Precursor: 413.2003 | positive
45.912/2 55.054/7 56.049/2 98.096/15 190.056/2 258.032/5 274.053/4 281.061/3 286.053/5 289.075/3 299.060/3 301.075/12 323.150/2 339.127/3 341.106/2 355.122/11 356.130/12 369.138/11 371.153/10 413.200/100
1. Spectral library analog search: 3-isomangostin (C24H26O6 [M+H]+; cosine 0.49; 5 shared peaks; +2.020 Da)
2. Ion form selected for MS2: [M+H]+
3. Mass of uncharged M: 412.1933
4. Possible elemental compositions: C18H33FO7S (-0.2 ppm), C22H28N4O2S (-0.7 ppm), C17H31F2N2O5P (-2.0 ppm), C16H30ClF5N2O2 (+3.5 ppm), C13H28F4N4O6 (-3.6 ppm); 52 CHNOPSFCl formulas within 5 ppm
5. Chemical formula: C22H28N4O2S
6. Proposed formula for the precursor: C22H29N4O2S+
7. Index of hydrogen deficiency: 11
8. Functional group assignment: methoxy; nitrile; thioether; benzene ring; piperidine; pyrimidine
9. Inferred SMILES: CC1CCN(c2nc(SC)nc(-c3ccc(OCCC)c(OC)c3)c2C#N)CC1
10. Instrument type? Orbitrap ID-X
11. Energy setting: merged NCE 20/60
